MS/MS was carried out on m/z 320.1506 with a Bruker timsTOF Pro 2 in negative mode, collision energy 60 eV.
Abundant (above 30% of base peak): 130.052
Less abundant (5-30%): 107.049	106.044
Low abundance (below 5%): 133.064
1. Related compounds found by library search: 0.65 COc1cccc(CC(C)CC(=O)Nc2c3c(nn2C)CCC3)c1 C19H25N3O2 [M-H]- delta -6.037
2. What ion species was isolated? [M-H]-
3. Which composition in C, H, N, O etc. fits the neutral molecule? C17H23NO5
4. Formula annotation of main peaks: 130.052 C5H8NO3-; 107.049 C7H7O-; 106.044 C7H6O-
5. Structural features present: carboxylic acid, amide, methoxy, benzene ring, morpholine
6. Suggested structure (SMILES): COc1ccccc1CC(C)CC(=O)N1CCOC(C(=O)O)C1
